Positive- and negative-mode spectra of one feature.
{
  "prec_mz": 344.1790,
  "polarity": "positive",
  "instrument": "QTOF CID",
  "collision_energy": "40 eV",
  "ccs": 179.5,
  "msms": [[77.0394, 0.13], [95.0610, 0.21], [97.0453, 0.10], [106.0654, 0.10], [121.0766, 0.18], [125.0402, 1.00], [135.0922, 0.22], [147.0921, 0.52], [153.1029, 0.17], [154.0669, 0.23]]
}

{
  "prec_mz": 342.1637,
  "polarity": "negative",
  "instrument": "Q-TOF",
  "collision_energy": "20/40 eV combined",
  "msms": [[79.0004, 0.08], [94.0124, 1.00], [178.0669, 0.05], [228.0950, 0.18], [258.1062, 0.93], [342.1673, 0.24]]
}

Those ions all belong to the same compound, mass 343.1717 from 344.1790 as [M+H]+, 343.1710 from 342.1637 as [M-H]-.
{"formula": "C16H23F2N3O3", "fragments": "from the [M+H]+ precursor, 154.0669 C5H10F2NO2+; 147.0921 C9H11N2+; 135.0922 C8H11N2+; 125.0402 C7H6FO+; 121.0766 C7H9N2+", "smiles": "N1(C(=O)C(F)(F)C2(O)CCCC2)CC(CO)C(c2cnn(C)c2)C1"}
